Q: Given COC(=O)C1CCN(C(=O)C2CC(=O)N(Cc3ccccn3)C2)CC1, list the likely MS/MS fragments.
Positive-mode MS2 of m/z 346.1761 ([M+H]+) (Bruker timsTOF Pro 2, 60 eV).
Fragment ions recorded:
m/z;Intensität
65.039;4.3
92.050;100.0
93.058;36.3
121.077;38.5
